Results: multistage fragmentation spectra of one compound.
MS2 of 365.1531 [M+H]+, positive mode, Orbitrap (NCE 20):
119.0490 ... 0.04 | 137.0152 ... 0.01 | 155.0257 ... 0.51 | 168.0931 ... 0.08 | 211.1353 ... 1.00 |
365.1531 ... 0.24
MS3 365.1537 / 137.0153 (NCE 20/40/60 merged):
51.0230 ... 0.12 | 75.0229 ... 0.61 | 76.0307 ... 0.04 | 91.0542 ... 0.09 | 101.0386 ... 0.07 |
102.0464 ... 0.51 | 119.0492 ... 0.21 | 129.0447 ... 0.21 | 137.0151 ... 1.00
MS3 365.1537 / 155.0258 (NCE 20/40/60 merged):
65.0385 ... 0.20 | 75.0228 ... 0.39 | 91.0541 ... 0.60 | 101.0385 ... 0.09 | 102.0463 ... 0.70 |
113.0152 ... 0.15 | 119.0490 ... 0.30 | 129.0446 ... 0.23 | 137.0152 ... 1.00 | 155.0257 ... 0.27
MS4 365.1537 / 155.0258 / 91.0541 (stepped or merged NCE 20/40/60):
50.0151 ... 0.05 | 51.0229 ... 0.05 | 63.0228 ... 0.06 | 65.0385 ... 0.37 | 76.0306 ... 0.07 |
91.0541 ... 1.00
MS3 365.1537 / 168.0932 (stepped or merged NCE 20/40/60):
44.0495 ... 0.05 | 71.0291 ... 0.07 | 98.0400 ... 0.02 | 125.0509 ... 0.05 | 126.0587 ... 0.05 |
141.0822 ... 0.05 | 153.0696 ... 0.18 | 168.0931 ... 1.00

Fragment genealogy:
C18H23ClFN4O+, minus C10H17FN4O gives C8H6Cl+
C18H23ClFN4O+, minus C10H15FN4 gives C8H8ClO+, minus CHClO gives C7H7+
C18H23ClFN4O+, minus C10H12ClNO gives C8H11FN3+
Formula: C18H22ClFN4O
Smiles: C1CN(c2ncnc(CC)c2F)CCN1C(CO)c1ccc(Cl)cc1
